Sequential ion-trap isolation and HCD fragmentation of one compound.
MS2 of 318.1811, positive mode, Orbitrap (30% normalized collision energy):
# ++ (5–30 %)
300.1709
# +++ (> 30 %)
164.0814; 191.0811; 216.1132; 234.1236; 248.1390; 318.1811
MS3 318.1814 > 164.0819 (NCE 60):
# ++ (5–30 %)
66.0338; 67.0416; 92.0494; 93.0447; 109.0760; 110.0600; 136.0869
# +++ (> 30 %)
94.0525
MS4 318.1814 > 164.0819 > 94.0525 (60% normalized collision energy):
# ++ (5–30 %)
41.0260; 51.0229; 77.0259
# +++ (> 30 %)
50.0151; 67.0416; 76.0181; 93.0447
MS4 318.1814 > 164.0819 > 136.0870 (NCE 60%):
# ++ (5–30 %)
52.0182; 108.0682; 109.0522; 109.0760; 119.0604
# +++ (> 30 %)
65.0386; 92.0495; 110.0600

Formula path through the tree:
C17H24N3O3+ -(C9H14O2)-> C8H10N3O+ -(C3H4NO)-> C5H6N2+
C17H24N3O3+ -(C9H14O2)-> C8H10N3O+ -(CO)-> C7H10N3+
adduct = [M+H]+
formula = C17H23N3O3
smiles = CC(C)C(=O)Nc1cc(C(=O)N2CCOCC2C2CC2)ccn1
